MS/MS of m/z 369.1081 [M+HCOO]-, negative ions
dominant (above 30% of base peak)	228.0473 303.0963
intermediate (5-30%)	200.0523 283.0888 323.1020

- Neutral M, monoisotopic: 324.1097
- Deduce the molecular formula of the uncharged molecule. C13H16F4N2O3
- Fragment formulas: 323.1020 C13H15F4N2O3-, 303.0963 C13H14F3N2O3-, 283.0888 C13H13F2N2O3-, 228.0473 C10H8F2NO3-, 200.0523 C9H8F2NO2-
- Resolved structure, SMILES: COc1cc(CNC(=O)N(C)CC(F)F)ccc1OC(F)F
- Which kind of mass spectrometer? Bruker timsTOF Pro 2
- Which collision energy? 20 eV
- Collision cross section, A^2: 189.4
